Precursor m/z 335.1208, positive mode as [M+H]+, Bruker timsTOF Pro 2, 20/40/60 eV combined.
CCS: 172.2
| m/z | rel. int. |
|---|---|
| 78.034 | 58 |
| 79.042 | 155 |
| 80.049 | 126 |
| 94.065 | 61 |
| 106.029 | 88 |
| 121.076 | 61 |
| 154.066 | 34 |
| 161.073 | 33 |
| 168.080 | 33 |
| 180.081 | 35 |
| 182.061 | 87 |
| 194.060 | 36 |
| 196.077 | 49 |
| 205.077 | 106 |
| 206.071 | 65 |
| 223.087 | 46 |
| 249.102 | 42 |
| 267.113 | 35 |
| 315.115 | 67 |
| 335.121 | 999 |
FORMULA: C17H16F2N2O3
SMILES: O=C(c1ccncc1)N1CCOC(c2cccc(OC(F)F)c2)C1
